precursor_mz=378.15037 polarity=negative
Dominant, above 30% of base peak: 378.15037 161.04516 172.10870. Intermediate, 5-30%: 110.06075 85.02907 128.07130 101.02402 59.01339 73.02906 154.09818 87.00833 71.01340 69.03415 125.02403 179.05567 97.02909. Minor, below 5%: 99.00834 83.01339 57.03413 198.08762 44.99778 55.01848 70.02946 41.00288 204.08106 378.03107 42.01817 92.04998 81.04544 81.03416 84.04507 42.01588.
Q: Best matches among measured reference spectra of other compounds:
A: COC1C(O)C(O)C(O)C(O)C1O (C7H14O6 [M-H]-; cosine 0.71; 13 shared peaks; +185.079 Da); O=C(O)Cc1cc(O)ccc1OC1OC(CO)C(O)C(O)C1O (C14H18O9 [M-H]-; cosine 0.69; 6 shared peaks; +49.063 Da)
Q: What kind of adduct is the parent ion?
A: [M-H]-
Q: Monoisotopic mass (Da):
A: 379.1591
Q: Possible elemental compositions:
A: C10H25Cl2F2N9 (-0.4 ppm), C14H28ClF2NO6 (+0.9 ppm), C16H19F2N7O2 (+2.2 ppm), C14H25N3O9 (-3.8 ppm); 42 CHNOPSFCl formulas within 5 ppm
Q: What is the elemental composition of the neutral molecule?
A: C14H25N3O9
Q: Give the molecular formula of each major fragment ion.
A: 172.10870 C7H14N3O2-, 161.04516 C6H9O5-, 110.06075 C6H8NO-
Q: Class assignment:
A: Organic oxygen compounds > Organooxygen compounds > Carbohydrates and carbohydrate conjugates
Q: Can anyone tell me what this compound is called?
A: Kasuminl
Q: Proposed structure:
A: CC1OC(OC2C(O)C(O)C(O)C(O)C2O)C(N)CC1N=C(N)C(=O)O
Q: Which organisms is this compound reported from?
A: Streptomyces kasugaensis, Streptomyces celluloflavus
Q: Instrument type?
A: Orbitrap ID-X
Q: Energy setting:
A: NCE 20/30/60 merged
